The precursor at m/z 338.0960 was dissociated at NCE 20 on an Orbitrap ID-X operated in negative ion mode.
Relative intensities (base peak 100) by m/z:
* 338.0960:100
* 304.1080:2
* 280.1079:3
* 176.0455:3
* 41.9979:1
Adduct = [M-H]-
Neutral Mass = 339.1041
Candidate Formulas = C7H17ClF3N7O3 (-0.2 ppm), C15H15F2N3O4 (+0.6 ppm), C18H17N3O2S (-2.6 ppm); 39 CHNOPSFCl formulas within 5 ppm
Formula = C18H17N3O2S
Smiles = Cc1ccc(-c2nc(NC(=O)c3ccc(=O)n(C)c3)sc2C)cc1
